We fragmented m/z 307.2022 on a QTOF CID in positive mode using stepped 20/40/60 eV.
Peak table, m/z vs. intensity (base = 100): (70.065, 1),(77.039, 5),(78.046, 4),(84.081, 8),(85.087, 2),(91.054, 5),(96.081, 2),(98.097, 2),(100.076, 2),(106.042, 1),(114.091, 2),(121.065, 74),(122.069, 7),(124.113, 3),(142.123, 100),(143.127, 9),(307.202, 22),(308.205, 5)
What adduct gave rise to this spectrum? [M+H]+. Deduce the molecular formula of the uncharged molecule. C17H26N2O3. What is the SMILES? COc1ccc(CNC(=O)C(C)N2CC(C)OC(C)C2)cc1.
